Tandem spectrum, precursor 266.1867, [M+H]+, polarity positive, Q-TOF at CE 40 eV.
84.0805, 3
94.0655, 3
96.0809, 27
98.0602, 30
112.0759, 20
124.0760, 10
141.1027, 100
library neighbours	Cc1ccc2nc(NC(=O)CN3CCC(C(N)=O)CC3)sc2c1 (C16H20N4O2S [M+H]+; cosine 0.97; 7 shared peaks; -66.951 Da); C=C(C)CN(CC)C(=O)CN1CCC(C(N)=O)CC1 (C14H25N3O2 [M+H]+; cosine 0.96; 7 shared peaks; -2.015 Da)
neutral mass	265.1790
formula	C14H23N3O2
fragments	141.1027 C7H13N2O+; 124.0760 C7H10NO+; 112.0759 C6H10NO+; 98.0602 C5H8NO+; 96.0809 C6H10N+
diagnostic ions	84.0805 = tetrahydropyridinium (piperidine type)
groups	amide, tertiary amine, piperidine
smiles	C(N)(=O)C1CCN(CC(=O)N(CC=C)CC=C)CC1
